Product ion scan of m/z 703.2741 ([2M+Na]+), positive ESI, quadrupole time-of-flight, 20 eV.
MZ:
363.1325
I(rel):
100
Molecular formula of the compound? C19H20N2O4
For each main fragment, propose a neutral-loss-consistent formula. 363.1325 C19H20N2NaO4+
